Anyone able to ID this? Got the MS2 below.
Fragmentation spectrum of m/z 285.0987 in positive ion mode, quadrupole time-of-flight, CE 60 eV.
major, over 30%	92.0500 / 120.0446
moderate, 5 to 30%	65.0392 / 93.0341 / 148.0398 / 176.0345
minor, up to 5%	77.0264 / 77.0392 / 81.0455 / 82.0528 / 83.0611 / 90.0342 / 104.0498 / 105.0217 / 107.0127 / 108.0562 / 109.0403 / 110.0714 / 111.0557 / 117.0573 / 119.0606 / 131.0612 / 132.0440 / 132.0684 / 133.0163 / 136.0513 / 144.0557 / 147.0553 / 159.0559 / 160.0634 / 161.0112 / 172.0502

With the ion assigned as [M+H]+, the free molecule has mass 285.0987 - 1.0073 = 284.0914.
The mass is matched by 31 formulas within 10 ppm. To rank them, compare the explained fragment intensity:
C14H12N4O3 +1.7 ppm, 100%
C8H13N8O2P +5.3 ppm, 100%
C11H13FN4O4 -2.3 ppm, 99%
C9H13ClN8O +4.7 ppm, 99%
C12H17N2O4P -4.1 ppm, 94%
Parsimony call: C14H12N4O3 (+1.7 ppm, RDBE 11) beats C8H13N8O2P, which covers the fragments equally but needs more heteroatom kinds.
Top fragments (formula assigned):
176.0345 C9H6NO3+, loss of C5H7N3
148.0398 C8H6NO2+, loss of C6H7N3O
136.0513 C6H6N3O+, loss of C8H7NO2
120.0446 C7H6NO+, loss of C7H7N3O2
110.0714 C5H8N3+, loss of C9H5NO3
104.0498 C7H6N+, loss of C7H7N3O3
92.0500 C6H6N+, loss of C8H7N3O3
Proposed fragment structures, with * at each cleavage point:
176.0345 *C(=O)c1cccc2c1oc(=O)n2C
148.0398 *c1cccc2c1oc(=O)n2C
136.0513 *C(=O)Nc1cnc(C)nc1
110.0714 *Nc1cnc(C)nc1
Candidate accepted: Cc1ncc(NC(=O)c2cccc3c2oc(=O)n3C)cn1, C14H12N4O3.
